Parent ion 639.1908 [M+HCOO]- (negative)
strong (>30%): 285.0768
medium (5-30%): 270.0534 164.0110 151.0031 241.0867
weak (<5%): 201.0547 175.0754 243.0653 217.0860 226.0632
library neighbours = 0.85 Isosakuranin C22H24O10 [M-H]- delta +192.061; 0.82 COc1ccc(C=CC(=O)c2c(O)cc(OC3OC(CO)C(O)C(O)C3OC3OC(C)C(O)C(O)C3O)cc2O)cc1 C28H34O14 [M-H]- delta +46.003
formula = C28H34O14
class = Phenylpropanoids and polyketides > Flavonoids
name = Poncirin
smiles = COc1ccc(C2CC(=O)c3c(O)cc(OC4OC(CO)C(O)C(O)C4OC4OC(C)C(O)C(O)C4O)cc3O2)cc1
main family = Rutaceae
instrument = Orbitrap ID-X
collision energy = NCE 60
